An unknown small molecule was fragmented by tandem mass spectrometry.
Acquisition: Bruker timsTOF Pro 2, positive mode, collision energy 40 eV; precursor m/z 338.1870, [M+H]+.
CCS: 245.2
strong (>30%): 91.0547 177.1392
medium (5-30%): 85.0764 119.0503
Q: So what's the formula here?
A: C20H23N3O2
Q: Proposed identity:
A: 4-benzyl-N-(2,3-dihydro-1-benzofuran-3-yl)piperazine-1-carboxamide
Q: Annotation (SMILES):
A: c1ccccc1CN1CCN(C(=O)NC2COc3ccccc32)CC1
